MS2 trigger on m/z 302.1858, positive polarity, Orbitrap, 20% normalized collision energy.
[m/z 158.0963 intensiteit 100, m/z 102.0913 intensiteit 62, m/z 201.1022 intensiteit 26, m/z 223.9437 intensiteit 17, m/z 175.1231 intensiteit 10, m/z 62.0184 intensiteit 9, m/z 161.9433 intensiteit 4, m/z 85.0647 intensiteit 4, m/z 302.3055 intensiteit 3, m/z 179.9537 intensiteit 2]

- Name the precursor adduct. [M+H]+
- Candidate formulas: C17H23N3O2 (-1.7 ppm), C8H25FN7O2P (-2.0 ppm), C9H25ClFN7O (-2.6 ppm), C10H20FN9O (+3.4 ppm), C10H23N9S (-3.9 ppm); 9 CHNOPSFCl formulas within 5 ppm
- Write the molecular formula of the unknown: C17H23N3O2
- Best-matching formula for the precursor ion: C17H24N3O2+
- What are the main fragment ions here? 201.1022 C12H13N2O+; 158.0963 C11H12N+; 102.0913 C5H12NO+
- Neutral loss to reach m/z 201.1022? C5H11NO
- Putative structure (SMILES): Cc1cccc2[nH]cc(CCNC(=O)NC3CCOCC3)c12
